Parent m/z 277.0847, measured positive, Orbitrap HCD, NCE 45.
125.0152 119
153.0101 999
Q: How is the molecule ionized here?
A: [M+H]+
Q: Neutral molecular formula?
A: C13H13ClN4O
Q: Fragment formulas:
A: 153.0101 C8H6ClO+; 125.0152 C7H6Cl+
Q: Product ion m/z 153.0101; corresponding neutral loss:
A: C5H8N4
Q: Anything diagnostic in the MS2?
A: 125.0152 = chlorobenzyl
Q: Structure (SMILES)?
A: Cc1cccc(C(=O)N2CCn3cnnc3C2)c1Cl
